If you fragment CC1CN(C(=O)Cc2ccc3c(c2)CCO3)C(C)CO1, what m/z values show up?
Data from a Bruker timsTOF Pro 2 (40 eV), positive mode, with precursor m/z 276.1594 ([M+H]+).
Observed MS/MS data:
high [over 30%]: 133.065 [C9H9O+] | mid [5 to 30%]: 105.070 [C8H9+],116.107 [C6H14NO+] | low [up to 5%]: 79.054 [C6H7+],98.097 [C6H12N+]
CCS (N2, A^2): 165.6
